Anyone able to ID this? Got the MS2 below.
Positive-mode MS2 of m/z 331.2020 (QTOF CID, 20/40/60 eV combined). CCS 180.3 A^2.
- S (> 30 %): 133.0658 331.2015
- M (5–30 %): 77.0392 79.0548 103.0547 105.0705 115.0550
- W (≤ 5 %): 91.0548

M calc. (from [M+H]+): 331.2020 - 1.0073 = 330.1947 Da
formula_candidates=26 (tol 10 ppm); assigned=C19H26N2O3; error=+1.2 ppm; rdbe=8
Fragment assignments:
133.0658 C9H9O+, loss of C10H18N2O2
115.0550 C9H7+, loss of C10H20N2O3
105.0705 C8H9+, loss of C11H18N2O3
103.0547 C8H7+, loss of C11H20N2O3
91.0548 C7H7+, loss of C12H20N2O3; benzyl/tropylium
79.0548 C6H7+, loss of C13H20N2O3
77.0392 C6H5+, loss of C13H22N2O3; phenyl
Substructure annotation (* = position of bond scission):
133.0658 *C(=O)c1ccccc1CC
105.0705 *c1ccccc1CC
103.0547 *c1ccccc1CC
91.0548 *Cc1ccccc1*
Pretty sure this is C1(C2CCN(C(=O)c3ccccc3CC)CC2)OCCC1C(N)=O - formula checks out as C19H26N2O3.
